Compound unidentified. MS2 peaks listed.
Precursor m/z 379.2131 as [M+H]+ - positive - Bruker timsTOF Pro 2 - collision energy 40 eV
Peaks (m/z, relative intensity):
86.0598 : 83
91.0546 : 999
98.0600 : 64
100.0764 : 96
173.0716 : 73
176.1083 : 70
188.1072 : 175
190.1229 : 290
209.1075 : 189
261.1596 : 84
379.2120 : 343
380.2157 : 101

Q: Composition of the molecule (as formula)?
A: C22H26N4O2
Q: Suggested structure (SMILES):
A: O=C(CCn1cnc2ccccc21)NCC1CN(Cc2ccccc2)CCO1
Q: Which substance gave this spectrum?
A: 3-(1H-1,3-benzodiazol-1-yl)-N-[(4-benzylmorpholin-2-yl)methyl]propanamide
